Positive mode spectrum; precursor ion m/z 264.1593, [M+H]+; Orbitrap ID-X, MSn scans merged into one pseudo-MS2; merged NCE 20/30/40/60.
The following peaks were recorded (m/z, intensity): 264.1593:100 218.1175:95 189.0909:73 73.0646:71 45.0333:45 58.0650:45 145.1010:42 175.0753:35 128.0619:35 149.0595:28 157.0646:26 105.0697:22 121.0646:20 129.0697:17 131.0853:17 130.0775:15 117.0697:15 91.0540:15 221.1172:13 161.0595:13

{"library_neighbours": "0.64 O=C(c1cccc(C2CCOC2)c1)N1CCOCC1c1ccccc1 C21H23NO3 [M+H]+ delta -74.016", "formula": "C15H21NO3", "neutral_losses": "C2H6O (ethanol) to 218.1175", "smiles": "CCOC1CCNC(c2ccc(C(=O)OC)cc2)C1"}
